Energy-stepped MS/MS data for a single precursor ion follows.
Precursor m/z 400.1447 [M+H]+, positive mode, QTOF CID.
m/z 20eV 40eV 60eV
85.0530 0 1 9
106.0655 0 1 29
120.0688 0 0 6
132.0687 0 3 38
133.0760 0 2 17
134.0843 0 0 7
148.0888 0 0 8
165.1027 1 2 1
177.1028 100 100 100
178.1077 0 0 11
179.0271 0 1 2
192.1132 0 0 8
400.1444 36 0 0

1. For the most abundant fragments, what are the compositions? 177.1028 C10H13N2O+; 133.0760 C8H9N2+; 132.0687 C8H8N2+
2. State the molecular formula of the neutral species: C19H21N5O3S
3. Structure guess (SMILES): O=C(CCc1nc(-c2ccsc2)no1)NCc1ccc(N2CCOCC2)nc1
